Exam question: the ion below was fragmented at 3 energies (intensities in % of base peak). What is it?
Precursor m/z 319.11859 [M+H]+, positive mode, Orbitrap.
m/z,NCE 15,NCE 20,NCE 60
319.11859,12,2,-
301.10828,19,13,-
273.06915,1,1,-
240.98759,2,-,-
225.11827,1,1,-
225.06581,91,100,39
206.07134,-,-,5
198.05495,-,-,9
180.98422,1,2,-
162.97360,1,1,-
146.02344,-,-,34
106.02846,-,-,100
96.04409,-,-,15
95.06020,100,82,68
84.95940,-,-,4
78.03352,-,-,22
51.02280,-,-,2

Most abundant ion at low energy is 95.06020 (C5H7N2+); at high energy it is 106.02846 (C6H4NO+).
Fragments: 301.10828 C18H13N4O+, 225.06581 C13H9N2O2+, 146.02344 C8H4NO2+, 106.02846 C6H4NO+, 95.06020 C5H7N2+, 78.03352 C5H4N+
Formula: C18H14N4O2
Smiles: O=C(Nc1ccccc1C(=O)Nc1ccccn1)c1cccnc1
